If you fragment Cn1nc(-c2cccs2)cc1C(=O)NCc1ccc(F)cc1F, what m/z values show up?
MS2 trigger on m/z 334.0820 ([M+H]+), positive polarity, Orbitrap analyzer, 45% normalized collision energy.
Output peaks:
Mass | 97.0105 | 124.0214 | 127.0352 | 132.0681 | 138.0370 | 165.0480 | 191.0273 | 220.0538 | 334.0818
norm. int. | 0.04 | 0.06 | 1.00 | 0.04 | 0.05 | 0.49 | 0.04 | 0.03 | 0.19
annotation | - | - | C7H5F2+ | - | - | C8H9N2S+ | C9H7N2OS+ | C10H10N3OS+ | C16H14F2N3OS+
